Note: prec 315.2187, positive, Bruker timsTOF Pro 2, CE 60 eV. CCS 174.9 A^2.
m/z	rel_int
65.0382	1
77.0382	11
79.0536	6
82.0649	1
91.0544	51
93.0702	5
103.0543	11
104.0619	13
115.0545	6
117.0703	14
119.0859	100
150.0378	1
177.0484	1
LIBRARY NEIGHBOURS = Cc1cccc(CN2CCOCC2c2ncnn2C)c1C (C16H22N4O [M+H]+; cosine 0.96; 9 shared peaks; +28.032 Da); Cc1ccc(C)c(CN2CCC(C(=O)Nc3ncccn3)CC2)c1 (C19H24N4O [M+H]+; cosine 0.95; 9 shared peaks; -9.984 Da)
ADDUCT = [M+H]+
FORMULA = C18H26N4O
FRAGMENTS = 119.0859 C9H11+, 117.0703 C9H9+, 104.0619 C8H8+, 91.0544 C7H7+, 77.0382 C6H5+
DIAGNOSTIC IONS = 91.0544 = benzyl/tropylium; 77.0382 = phenyl
SMILES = Cc1ccc(CN2CCCN(Cc3noc(C)n3)CC2)c(C)c1
